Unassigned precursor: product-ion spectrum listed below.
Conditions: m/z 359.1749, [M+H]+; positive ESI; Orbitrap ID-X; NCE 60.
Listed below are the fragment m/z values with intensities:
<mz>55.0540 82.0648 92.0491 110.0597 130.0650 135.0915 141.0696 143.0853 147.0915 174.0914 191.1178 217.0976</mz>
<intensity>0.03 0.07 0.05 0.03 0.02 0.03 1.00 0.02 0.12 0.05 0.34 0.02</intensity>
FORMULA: C23H22N2O2
SMILES: O=C(Cc1cccc2ccccc12)Nc1cccc(N2CCCCC2=O)c1
